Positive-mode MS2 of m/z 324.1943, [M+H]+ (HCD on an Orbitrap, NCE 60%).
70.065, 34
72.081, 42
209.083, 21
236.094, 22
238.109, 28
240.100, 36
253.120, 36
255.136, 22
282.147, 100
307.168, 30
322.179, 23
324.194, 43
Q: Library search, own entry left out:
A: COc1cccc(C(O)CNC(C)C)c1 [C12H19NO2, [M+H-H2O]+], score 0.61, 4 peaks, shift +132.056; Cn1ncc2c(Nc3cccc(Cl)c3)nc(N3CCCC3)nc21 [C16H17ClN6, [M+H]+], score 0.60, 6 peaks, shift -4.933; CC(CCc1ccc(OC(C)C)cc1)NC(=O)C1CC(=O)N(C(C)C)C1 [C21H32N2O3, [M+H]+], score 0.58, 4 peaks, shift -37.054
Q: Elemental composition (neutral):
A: C17H21N7
Q: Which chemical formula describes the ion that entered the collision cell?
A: C17H22N7+
Q: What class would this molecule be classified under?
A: Naphthyridines
Q: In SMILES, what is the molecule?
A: N#Cc1c(N2CCCC2)nc(N)c2c(N)nc(N3CCCC3)cc12
